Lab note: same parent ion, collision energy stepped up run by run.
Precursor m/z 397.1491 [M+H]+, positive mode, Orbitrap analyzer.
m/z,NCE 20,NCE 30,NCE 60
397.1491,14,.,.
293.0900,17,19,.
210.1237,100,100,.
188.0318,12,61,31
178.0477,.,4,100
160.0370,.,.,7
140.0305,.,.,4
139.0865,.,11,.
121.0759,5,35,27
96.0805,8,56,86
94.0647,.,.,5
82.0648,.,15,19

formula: C18H19F3N4O3
smiles: COCc1nnc(C23CCC2CCN3C(=O)Cc2cc(C(F)(F)F)ccn2)o1
